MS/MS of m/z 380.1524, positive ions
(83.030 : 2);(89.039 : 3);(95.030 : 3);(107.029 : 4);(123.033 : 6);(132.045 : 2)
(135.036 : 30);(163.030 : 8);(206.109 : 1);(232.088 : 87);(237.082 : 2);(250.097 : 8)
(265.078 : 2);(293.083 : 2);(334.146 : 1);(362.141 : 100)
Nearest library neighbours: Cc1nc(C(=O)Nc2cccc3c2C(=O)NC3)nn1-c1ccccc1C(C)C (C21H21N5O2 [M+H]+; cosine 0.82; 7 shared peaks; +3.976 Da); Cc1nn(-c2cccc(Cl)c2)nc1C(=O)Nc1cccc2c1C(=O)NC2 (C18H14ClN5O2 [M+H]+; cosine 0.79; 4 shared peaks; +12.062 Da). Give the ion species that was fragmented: [M+H]+. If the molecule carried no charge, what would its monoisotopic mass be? 379.1445. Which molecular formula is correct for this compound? C20H18FN5O2. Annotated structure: CCCc1nc(C(=O)Nc2cccc3c2C(=O)NC3)nn1-c1ccccc1F. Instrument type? Bruker timsTOF Pro 2. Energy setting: 40 eV. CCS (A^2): 194.0.
